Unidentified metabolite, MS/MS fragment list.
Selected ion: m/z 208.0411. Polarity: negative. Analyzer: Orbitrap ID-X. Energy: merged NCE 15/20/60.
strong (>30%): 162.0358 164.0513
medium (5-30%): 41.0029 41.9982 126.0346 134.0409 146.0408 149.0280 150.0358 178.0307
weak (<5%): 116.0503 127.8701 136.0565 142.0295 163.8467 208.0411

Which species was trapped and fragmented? [M-H]-
Uncharged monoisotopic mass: 209.0488
Ion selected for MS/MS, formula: C10H7FNO3-
Key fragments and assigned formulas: 178.0307 C9H5FNO2-; 164.0513 C9H7FNO-; 162.0358 C9H5FNO-; 150.0358 C8H5FNO-; 149.0280 C8H4FNO-; 146.0408 C9H5FN-; 134.0409 C8H5FN-; 41.9982 CNO-
Fragment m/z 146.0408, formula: C9H5FN-
So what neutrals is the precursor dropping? CH2O (formaldehyde) to 178.0307; CO2 (carbon dioxide) to 164.0513; CH2O2 (formic acid (or H2O + CO)) to 162.0358
Any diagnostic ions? 41.9982 = cyanate
Which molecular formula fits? C10H8FNO3
How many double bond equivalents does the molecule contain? 7
Which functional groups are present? carboxylic acid, lactam, benzene ring, aryl fluoride
Structure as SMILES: O=C1CC(C(=O)O)c2ccc(F)cc2N1
